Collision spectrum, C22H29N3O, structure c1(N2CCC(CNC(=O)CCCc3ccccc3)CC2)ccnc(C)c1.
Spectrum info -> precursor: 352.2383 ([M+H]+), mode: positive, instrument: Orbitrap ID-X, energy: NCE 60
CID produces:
strong (>30%): 352.2383 [C22H30N3O+] 206.1653 [C12H20N3+] 189.1386 [C12H17N2+] 129.0698 [C10H9+] 122.0837 [C7H10N2+] 121.0759 [C7H9N2+] 91.0541 [C7H7+]
medium (5-30%): 204.1497 [C12H18N3+] 176.1308 [C11H16N2+] 175.1230 [C11H15N2+] 161.1073 [C10H13N2+] 147.0919 [C9H11N2+] 147.0802 [C10H11O+] 135.0916 [C8H11N2+] 134.0838 [C8H10N2+] 109.0759 [C6H9N2+] 108.0680 [C6H8N2+] 94.0650 [C6H8N+] 93.0572 [C6H7N+] 69.0697 [C5H9+]
